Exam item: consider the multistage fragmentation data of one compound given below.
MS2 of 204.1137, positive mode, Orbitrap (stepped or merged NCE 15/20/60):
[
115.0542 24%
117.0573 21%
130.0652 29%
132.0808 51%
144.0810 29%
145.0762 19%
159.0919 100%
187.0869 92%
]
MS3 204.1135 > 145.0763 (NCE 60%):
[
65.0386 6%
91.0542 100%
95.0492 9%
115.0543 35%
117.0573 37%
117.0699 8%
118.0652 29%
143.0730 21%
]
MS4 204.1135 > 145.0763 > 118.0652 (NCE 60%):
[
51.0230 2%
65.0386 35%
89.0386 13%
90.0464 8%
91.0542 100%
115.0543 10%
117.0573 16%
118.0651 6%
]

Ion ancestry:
C11H14N3O+ -(C2H5NO)-> C9H9N2+ -(CHN)-> C8H8N+
Q: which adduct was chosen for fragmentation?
[M+H]+
Which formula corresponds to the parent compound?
C11H13N3O
Enter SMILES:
NC(=O)C(N)Cc1c[nH]c2ccccc12
Molecule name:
L-Tryptophanamide
